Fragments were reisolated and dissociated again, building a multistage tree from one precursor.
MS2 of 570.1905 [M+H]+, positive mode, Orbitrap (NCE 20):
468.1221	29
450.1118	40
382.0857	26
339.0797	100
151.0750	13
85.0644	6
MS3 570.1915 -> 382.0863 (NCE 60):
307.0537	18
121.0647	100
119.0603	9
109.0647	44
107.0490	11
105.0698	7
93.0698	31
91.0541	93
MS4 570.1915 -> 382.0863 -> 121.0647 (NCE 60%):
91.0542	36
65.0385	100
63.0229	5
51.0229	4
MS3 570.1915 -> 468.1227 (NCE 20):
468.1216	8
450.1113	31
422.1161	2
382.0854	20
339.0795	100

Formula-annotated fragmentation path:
C28H32N3O8S+ -(C5H10O2)-> C23H22N3O6S+
formula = C28H31N3O8S
smiles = COc1ccccc1C(Cn1c(=O)n(C(C)(C)C(=O)O)c(=O)c2c(C)c(-c3ncco3)sc21)OC1CCOCC1
name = Firsocostat
